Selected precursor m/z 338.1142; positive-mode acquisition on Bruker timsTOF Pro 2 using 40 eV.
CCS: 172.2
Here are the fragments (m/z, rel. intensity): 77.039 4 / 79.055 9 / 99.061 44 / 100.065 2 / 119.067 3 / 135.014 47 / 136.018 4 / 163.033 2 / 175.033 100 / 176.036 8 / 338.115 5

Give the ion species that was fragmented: [M+H]+
Proposed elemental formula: C16H17F2N3OS
What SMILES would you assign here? O=C(NCc1nc(-c2ccccn2)cs1)C1(C(F)F)CCCC1
